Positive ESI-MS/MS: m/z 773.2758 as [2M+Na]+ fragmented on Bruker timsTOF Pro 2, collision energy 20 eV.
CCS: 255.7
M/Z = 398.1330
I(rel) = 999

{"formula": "C18H21N3O6", "precursor_ion": "C36H42N6NaO12+", "fragments": "398.1330 C18H21N3NaO6+"}
